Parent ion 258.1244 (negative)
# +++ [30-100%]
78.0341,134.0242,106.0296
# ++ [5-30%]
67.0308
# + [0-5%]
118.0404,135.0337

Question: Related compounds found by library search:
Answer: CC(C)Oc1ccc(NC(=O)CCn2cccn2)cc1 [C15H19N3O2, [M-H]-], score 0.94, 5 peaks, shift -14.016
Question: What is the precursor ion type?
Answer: [M-H]-
Question: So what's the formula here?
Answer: C14H17N3O2
Question: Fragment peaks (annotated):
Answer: 135.0337 C7H5NO2-, 134.0242 C7H4NO2-, 118.0404 C6H4N3-, 106.0296 C6H4NO-, 78.0341 C5H4N-, 67.0308 C3H3N2-
Question: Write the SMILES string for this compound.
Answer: N(C(=O)CCn1cccn1)c1ccc(OCC)cc1
Question: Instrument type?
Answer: Bruker timsTOF Pro 2
Question: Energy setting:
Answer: 60 eV
Question: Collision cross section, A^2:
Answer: 166.8
